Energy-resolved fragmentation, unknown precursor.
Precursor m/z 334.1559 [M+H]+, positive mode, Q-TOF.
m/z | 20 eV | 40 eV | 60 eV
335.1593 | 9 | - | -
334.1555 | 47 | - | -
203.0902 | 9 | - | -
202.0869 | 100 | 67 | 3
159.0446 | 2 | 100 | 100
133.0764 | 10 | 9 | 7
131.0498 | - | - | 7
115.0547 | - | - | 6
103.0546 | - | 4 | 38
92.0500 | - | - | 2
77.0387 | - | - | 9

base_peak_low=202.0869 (C12H12NO2+); base_peak_high=159.0446 (C10H7O2+)
FORMULA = C20H19N3O2
SMILES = Cc1c(C(=O)NCCn2c(C)nc3ccccc32)oc2ccccc12
